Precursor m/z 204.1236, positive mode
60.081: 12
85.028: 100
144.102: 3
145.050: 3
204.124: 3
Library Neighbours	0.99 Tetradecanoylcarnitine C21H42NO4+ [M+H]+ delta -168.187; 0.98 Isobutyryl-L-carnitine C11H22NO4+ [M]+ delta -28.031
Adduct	[M]+
Formula	C9H18NO4+
Precursor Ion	C9H18NO4+
Class	Fatty Acyls / Fatty acid esters
Np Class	Fatty acids / Fatty esters / Fatty acyl carnitines
Groups	carboxylic acid; ester; quaternary ammonium
Smiles	CC(=O)OC(CC(=O)O)C[N+](C)(C)C
Name	Acetyl-L-carnitine
Instrument	Orbitrap ID-X
Collision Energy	NCE 30%
